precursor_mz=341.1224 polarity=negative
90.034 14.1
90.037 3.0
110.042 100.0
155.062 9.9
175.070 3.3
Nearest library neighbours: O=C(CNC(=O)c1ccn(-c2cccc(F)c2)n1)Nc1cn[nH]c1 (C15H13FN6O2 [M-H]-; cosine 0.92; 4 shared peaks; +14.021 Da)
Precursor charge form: [M-H]-
Candidate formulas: C17H23FO4S (-1.3 ppm), C18H16F2N4O (+1.3 ppm), C18H19FN4S (-5.2 ppm), C12H19ClN8O2 (-6.6 ppm), C16H18N6OS (+9.9 ppm); 72 CHNOPSFCl formulas within 10 ppm
Identify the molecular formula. C18H16F2N4O
Can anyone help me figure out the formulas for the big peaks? 155.062 C7H8FN2O-, 90.034 C6H4N-
SMILES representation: Cc1nccn1-c1ccc(CNC(=O)Nc2ccccc2F)cc1F
So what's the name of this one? 3-{[3-fluoro-4-(2-methyl-1H-imidazol-1-yl)phenyl]methyl}-1-(2-fluorophenyl)urea
MS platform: Bruker timsTOF Pro 2
Which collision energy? 60 eV
Collision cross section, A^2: 186.1
